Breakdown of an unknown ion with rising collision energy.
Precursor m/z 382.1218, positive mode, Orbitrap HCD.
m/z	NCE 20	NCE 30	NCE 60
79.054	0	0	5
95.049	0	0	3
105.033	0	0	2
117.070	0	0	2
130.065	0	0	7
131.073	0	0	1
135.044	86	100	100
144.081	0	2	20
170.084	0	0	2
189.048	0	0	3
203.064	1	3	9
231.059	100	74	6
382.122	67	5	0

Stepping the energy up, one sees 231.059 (C12H11N2OS+) lose its lead to 135.044 (C8H7O2+).
Adduct: [M+H]+
Fragments: 231.059 C12H11N2OS+, 135.044 C8H7O2+
Formula: C20H19N3O3S
Smiles: Cc1ccccc1-n1ccnc1SCC(=O)NCc1ccc2c(c1)OCO2
